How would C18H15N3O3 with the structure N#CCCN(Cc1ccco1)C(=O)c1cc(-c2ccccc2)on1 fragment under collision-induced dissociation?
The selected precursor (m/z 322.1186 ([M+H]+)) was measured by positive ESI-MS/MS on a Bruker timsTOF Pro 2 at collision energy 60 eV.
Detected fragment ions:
77.0387|30, 80.0486|3, 81.0336|100, 89.0386|11, 105.0338|18, 116.0500|24, 144.0438|3, 171.0569|3, 172.0424|5
Collision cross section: 176.6
